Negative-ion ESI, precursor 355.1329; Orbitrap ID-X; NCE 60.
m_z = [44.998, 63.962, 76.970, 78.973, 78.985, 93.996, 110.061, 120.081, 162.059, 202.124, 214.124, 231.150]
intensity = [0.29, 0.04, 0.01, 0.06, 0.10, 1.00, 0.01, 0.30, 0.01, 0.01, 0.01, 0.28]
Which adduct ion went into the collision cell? [M+HCOO]-. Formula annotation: C15H22N2O3S. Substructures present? amide; sulfonamide; benzene ring; piperidine. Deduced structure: Cc1cc(C)cc(NC(=O)C2CCN(S(C)(=O)=O)CC2)c1.
